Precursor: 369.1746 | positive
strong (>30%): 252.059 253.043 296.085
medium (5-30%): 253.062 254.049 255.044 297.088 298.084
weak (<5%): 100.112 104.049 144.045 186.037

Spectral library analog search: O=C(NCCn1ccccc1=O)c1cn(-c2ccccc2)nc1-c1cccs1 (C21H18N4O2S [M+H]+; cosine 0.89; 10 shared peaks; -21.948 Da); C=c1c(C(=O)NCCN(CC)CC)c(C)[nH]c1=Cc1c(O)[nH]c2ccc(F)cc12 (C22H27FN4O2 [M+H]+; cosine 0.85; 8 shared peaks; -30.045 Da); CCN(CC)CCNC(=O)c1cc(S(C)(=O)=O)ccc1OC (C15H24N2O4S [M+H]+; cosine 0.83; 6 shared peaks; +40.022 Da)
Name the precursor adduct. [M+H]+
Give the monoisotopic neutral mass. 368.1671
Anyone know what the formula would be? C20H24N4OS
What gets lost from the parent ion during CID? C4H11N (diethylamine) to 296.085
Name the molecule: N-[2-(diethylamino)ethyl]-1-phenyl-3-(thiophen-2-yl)-1H-pyrazole-4-carboxamide
Top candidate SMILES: CCN(CC)CCNC(=O)c1cn(-c2ccccc2)nc1-c1cccs1
Instrument: Bruker timsTOF Pro 2
Collision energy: 40 eV
CCS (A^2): 195.6
